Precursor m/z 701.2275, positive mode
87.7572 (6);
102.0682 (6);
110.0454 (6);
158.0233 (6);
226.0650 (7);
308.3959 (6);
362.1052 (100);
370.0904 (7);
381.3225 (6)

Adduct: [2M+Na]+
Formula: C16H16F3N3O2
Fragments: 226.0650 C9H11F2NNaO2+
Name: (3S,4S)-1-[3-(4-cyanophenyl)propanoyl]-4-(trifluoromethyl)pyrrolidine-3-carboxamide
Smiles: N#Cc1ccc(CCC(=O)N2CC(C(N)=O)C(C(F)(F)F)C2)cc1
Instrument: Bruker timsTOF Pro 2
Collision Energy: 60 eV
Ccs: 233.0
